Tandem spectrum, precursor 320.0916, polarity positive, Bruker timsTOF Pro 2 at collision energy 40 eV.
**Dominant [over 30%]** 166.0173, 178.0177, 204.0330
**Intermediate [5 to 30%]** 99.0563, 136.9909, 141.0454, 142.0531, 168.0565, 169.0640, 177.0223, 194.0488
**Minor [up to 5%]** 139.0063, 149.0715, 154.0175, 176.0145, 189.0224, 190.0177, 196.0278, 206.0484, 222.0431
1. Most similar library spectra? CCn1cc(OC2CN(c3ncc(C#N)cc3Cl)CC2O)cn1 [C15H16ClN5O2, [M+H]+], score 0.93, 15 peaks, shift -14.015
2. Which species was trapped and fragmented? [M+H]+
3. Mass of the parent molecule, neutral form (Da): 319.0836
4. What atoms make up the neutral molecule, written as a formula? C14H14ClN5O2
5. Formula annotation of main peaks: 204.0330 C10H7ClN3+; 178.0177 C8H5ClN3+; 177.0223 C9H6ClN2+; 168.0565 C10H6N3+; 166.0173 C7H5ClN3+
6. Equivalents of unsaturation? 10
7. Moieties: alcohol; nitrile; pyridine; pyrrolidine; pyrazole; aryl chloride
8. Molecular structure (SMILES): Cn1cc(OC2CN(c3ncc(C#N)cc3Cl)CC2O)cn1
